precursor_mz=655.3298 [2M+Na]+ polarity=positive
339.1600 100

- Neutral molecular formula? C17H21FN4O
- Instrument: Bruker timsTOF Pro 2
- Which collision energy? 40 eV
- Collision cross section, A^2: 264.6
